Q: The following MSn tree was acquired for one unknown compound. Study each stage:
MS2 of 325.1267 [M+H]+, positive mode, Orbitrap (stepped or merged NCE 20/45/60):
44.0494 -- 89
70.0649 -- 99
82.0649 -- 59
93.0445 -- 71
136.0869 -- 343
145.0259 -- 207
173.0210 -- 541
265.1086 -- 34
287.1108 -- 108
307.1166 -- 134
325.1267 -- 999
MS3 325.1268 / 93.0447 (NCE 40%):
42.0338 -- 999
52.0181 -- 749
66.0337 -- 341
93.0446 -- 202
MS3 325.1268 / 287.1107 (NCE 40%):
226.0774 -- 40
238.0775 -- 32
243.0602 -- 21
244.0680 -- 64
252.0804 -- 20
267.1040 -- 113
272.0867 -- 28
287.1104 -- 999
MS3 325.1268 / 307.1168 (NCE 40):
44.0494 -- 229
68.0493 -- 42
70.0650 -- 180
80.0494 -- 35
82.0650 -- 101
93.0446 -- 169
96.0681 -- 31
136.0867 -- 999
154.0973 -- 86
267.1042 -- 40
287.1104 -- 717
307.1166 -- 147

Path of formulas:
C15H16F3N4O+, minus C10H11F3N2O gives C5H5N2+
C15H16F3N4O+, minus FH3O gives C15H13F2N4+
C15H16F3N4O+, minus H2O gives C15H14F3N4+
Write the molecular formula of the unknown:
C15H15F3N4O
Structure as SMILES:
CN(C)c1ccnc(CNC(=O)c2ccccc2C(F)(F)F)n1
